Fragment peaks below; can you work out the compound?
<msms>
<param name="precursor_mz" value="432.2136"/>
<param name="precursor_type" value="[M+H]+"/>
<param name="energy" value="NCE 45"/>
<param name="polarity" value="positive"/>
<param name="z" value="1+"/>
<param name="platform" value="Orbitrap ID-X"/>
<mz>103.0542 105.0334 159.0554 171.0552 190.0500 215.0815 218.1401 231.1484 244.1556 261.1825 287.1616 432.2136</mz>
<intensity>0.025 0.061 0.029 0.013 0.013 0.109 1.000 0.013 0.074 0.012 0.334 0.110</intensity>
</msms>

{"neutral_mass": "431.2070", "formula": "C23H25N7O2", "rdbe": "15", "groups": "amide, benzene ring, pyrazole, pyrimidine", "smiles": "O=C(NCCn1ncc2c(N3CCCCCC3)ncnc21)c1cc(-c2ccccc2)on1"}
